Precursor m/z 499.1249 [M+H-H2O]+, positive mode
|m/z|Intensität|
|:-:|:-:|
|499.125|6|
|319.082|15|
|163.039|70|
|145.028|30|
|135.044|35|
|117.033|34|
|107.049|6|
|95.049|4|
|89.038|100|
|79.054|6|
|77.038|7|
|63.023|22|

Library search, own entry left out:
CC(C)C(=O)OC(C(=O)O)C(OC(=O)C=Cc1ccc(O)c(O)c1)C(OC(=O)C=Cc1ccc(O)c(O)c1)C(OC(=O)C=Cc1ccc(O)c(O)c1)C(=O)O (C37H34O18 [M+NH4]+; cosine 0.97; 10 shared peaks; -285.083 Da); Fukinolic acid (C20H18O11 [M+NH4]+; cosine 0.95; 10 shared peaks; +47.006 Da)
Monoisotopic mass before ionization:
516.1268
Possible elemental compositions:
C15H22F6N4O9 (-1.8 ppm), C21H20F4N4O7 (+2.7 ppm), C25H24O12 (+2.7 ppm), C16H18F6N8O5 (-4.4 ppm); 278 CHNOPSFCl formulas within 5 ppm
Suggest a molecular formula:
C25H24O12
Which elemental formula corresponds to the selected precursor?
C25H23O11+
The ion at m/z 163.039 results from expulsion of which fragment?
C16H16O8
Compound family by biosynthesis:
Shikimates and Phenylpropanoids; Phenylpropanoids (C6-C3); Cinnamic acids and derivatives
Structure, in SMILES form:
c1c(C=CC(=O)OC2CC(O)(C(=O)O)CC(OC(=O)C=Cc3ccc(O)c(O)c3)C2O)ccc(O)c1O
Common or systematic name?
Dicaffeoylquinic acid
Reported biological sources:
Ipomoea batatas, Solidago canadensis, Pyrus communis and others
MS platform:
Orbitrap ID-X, MSn scans merged into one pseudo-MS2
Collision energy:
merged NCE 20/30/40/60
